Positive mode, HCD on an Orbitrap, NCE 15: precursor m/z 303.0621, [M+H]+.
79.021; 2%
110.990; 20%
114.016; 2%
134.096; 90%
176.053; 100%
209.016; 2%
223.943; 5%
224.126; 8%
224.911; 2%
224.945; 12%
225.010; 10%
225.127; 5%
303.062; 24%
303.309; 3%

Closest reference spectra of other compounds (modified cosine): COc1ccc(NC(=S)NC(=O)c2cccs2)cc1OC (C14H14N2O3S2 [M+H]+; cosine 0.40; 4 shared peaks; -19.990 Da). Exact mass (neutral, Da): 302.0548. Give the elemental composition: C15H14N2OS2. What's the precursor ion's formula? C15H15N2OS2+. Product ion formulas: 176.053 C10H10NS+, 134.096 C9H12N+, 110.990 C5H3OS+. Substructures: amide, aniline nitrogen, benzene ring, thiophene. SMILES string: O=C(NC(=S)N1CCCc2ccccc21)c1cccs1.
